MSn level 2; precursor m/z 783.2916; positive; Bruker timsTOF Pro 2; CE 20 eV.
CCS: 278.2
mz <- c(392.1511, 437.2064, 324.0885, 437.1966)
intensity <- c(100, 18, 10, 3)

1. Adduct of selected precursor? [2M+H]+
2. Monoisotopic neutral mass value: 391.1411
3. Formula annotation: C18H22ClN5O3
